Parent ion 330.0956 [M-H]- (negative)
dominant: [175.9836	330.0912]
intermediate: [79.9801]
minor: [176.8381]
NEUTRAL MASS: 331.1024
CANDIDATE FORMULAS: C13H21N3O3S2 (+1.3 ppm), C14H14FN7S (+4.0 ppm), C10H19F2N3O5S (+4.6 ppm), C21H14FNO2 (+6.1 ppm); 63 CHNOPSFCl formulas within 10 ppm
FORMULA: C13H21N3O3S2
GROUPS: amide; primary amine; sulfonamide; piperidine; thiophene
SMILES: Cc1sc(C(=O)N2CCCC(C)C2CN)cc1S(N)(=O)=O
NAME: 5-[2-(aminomethyl)-3-methylpiperidine-1-carbonyl]-2-methylthiophene-3-sulfonamide
INSTRUMENT: Bruker timsTOF Pro 2
COLLISION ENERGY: 20/40/60 eV combined
CCS: 187.5
